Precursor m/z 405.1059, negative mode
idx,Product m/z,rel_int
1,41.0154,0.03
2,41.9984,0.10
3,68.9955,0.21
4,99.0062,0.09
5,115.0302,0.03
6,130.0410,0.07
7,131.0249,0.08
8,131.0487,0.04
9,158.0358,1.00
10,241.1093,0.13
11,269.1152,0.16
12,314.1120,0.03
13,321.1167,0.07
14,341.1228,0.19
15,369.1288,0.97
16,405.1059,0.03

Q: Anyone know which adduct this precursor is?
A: [M+Cl]-
Q: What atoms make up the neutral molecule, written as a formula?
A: C15H17F3N6O2
Q: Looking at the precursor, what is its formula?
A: C15H17ClF3N6O2-
Q: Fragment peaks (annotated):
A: 369.1288 C15H16F3N6O2-; 269.1152 C13H13N6O-; 99.0062 C2H2F3O-; 68.9955 CF3-; 41.9984 CNO-
Q: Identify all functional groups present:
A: urea; benzene ring; piperidine; trifluoromethyl
Q: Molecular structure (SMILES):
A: O=C(Nc1ccc(-n2cnnn2)cc1)N1CCCC(OCC(F)(F)F)C1
Q: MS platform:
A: Orbitrap ID-X, MSn scans merged into one pseudo-MS2
Q: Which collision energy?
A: NCE 15/20/40/60 merged
